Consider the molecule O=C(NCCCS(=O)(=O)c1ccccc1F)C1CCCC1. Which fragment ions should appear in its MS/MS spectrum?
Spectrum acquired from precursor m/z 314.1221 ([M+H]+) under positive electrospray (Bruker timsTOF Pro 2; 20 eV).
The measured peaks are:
69.0703 11
97.0651 7
201.0388 9
218.0653 100
220.0621 6
314.1223 17
CCS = 169.9
